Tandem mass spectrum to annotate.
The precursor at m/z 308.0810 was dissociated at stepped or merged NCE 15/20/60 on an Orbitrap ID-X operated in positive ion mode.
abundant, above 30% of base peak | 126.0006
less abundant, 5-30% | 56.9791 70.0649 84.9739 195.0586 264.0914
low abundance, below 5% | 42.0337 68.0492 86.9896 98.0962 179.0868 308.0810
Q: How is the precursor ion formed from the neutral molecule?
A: [M+H]+
Q: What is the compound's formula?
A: C12H13N5O3S
Q: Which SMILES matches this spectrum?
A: n1(C2CCN(C(=O)c3csnc3C)C2)cc(C(=O)O)nn1
